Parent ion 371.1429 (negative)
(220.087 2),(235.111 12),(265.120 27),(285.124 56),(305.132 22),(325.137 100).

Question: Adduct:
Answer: [M+HCOO]-
Question: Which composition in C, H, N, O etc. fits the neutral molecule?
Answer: C13H21F3N2O4
Question: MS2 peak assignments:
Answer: 325.137 C13H20F3N2O4-; 305.132 C13H19F2N2O4-; 285.124 C13H18FN2O4-
Question: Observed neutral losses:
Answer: CH2O2 (formic acid from the adduct) to 325.137
Question: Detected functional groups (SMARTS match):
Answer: amide, alcohol, tertiary amine, morpholine, trifluoromethyl
Question: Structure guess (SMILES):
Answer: O=C(NCC1(O)CCOCC1)C1COCCN1CC(F)(F)F
Question: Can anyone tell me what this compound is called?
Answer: N-[(4-hydroxyoxan-4-yl)methyl]-4-(2,2,2-trifluoroethyl)morpholine-3-carboxamide
Question: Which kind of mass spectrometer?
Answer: Bruker timsTOF Pro 2
Question: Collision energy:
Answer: 20 eV
Question: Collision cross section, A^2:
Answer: 179.1
